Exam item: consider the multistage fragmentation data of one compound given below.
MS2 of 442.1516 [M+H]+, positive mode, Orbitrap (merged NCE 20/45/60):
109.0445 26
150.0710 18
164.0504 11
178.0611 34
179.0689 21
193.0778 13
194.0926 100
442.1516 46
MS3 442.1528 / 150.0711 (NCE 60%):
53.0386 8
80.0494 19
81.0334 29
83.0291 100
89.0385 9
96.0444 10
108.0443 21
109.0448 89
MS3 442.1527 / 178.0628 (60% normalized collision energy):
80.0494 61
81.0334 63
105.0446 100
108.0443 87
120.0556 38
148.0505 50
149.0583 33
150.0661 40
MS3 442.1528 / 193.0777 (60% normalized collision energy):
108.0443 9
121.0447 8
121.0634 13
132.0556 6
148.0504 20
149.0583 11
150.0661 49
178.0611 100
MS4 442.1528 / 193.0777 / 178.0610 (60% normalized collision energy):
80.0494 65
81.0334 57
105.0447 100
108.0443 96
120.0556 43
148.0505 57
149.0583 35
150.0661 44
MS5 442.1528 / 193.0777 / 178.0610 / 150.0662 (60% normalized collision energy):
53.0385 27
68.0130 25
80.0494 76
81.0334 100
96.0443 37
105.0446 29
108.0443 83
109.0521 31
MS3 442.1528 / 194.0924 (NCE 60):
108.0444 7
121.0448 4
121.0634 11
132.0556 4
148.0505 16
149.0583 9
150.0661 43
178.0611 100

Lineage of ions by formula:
C21H21FN5O5+, minus C12H12N4O5 gives C9H9FN+
C21H21FN5O5+, minus C11H11N3O4 gives C10H10FN2O+
C21H21FN5O5+, minus C12H9FN2O3 gives C9H12N3O2+
Q: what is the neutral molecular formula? C21H20FN5O5. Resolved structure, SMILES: COc1cc2nc(NC(=O)CN3C(=O)NC(C)(c4ccc(F)cc4)C3=O)[nH]c2cc1OC.
